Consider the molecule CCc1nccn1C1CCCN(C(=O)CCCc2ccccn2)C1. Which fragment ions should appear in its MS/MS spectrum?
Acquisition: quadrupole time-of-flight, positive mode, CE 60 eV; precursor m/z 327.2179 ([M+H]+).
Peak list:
STRONG:
120.081 [C8H10N+]
MEDIUM:
92.050 [C6H6N+],148.076 [C9H10NO+]
CCS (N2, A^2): 269.1
